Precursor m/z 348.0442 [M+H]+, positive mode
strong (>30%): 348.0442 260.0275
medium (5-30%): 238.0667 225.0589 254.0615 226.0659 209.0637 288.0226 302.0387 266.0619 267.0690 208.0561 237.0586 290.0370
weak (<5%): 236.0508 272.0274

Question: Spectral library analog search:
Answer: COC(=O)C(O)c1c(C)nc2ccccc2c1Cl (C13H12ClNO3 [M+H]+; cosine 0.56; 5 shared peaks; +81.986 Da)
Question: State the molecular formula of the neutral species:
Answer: C17H11ClFNO4
Question: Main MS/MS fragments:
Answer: 260.0275 C14H8ClFNO+; 254.0615 C15H9FNO2+; 238.0667 C15H9FNO+; 226.0659 C14H9FNO+; 209.0637 C14H8FN+
Question: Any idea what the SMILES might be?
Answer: c1cc(F)cc2nc(C(Cl)=Cc3cccc(OCC(=O)O)c3)oc12
Question: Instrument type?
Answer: Bruker timsTOF Pro 2
Question: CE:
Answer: 20/40/60 eV combined
Question: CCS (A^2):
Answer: 181.9
